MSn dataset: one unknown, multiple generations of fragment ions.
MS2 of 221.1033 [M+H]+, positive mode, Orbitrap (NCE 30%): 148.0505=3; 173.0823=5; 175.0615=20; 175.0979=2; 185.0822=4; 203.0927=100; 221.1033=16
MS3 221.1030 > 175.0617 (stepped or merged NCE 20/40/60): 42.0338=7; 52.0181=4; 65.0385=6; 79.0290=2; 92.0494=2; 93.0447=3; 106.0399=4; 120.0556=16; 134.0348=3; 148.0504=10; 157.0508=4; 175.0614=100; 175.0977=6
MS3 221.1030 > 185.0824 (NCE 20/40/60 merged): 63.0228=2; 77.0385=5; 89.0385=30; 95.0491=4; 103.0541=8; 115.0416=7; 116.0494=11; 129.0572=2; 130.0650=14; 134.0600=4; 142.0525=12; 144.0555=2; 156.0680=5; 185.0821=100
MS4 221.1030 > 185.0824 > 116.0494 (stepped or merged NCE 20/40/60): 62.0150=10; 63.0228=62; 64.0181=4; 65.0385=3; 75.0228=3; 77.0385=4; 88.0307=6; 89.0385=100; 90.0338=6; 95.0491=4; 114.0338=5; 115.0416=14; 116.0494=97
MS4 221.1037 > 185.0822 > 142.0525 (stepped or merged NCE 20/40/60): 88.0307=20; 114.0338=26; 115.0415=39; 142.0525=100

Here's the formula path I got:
C10H13N4O2+ -(C2H6O)-> C8H7N4O+
C10H13N4O2+ -(H4O2)-> C10H9N4+ -(CH3N2)-> C9H6N2+
{"formula": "C10H12N4O2", "smiles": "CCn1cc(-c2nn(C)cc2C(=O)O)cn1"}
